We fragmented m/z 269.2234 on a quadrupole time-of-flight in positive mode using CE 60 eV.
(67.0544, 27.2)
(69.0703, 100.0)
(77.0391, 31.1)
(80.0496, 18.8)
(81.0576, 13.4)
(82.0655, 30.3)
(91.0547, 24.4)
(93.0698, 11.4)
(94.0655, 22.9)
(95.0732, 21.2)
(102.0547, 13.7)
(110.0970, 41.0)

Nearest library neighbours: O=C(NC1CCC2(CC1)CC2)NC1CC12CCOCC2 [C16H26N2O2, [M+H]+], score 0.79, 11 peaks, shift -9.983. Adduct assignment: [M+H]+. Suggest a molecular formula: C15H28N2O2. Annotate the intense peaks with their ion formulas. 110.0970 C7H12N+, 77.0391 C6H5+, 69.0703 C5H9+. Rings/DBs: 3. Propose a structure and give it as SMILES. O(C)CC1CCCCN(C(=O)N(C)C2CCCC2)C1.
